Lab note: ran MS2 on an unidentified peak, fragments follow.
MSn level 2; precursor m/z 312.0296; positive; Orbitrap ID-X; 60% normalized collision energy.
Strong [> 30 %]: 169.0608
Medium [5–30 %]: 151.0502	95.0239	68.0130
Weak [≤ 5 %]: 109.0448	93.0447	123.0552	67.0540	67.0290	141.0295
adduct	[M+H]+
formula	C13H11Cl2N3O2
smiles	O=C(Nc1ccc(Cl)cc1Cl)c1cc2n(n1)CCCO2
